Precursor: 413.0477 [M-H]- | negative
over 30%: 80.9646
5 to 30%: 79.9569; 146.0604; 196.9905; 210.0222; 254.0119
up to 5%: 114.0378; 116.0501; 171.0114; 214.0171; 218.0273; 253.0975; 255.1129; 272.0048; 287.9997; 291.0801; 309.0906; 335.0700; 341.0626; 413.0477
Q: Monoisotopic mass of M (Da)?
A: 414.0555
Q: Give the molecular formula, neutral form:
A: C16H18N2O7S2
Q: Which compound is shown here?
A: Sulbenicillin
Q: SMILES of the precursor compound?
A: CC1(C)SC2C(NC(=O)C(c3ccccc3)S(=O)(=O)O)C(=O)N2C1C(=O)O
Q: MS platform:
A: Orbitrap ID-X
Q: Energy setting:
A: 30% (normalized)
